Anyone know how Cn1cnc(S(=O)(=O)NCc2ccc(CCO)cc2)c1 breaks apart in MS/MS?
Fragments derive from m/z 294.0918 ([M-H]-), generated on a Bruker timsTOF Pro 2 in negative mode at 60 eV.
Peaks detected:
63.9627 10
64.9713 11
77.9653 4
81.0463 100
116.0485 5
145.0052 5
Ion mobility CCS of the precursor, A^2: 161.6
